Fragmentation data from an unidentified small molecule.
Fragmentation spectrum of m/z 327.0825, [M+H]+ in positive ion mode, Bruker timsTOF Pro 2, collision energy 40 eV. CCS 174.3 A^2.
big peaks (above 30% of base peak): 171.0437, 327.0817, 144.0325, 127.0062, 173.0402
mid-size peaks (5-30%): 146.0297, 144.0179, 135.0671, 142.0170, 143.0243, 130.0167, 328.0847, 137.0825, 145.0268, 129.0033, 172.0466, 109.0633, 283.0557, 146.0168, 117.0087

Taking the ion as [M+H]+, the neutral mass is 327.0825 - 1.0073 = 326.0752 Da.
Taking C14H13ClF2N4O from the 84 candidates at 10 ppm (+1.9 ppm error, RDBE 9).
Breaking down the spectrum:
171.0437 C6H8ClN4+, loss of C8H6F2O
144.0325 C5H7ClN3+, loss of C9H7F2NO
142.0170 C5H5ClN3+, loss of C9H9F2NO
135.0671 C6H7N4+, loss of C8H7ClF2O
130.0167 C4H5ClN3+, loss of C10H9F2NO
Give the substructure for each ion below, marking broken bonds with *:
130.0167 *c1ncnc(N)c1Cl
The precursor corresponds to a C14H13ClF2N4O species with structure Nc1ncnc(N2CCOC(c3ccc(F)c(F)c3)C2)c1Cl.
Note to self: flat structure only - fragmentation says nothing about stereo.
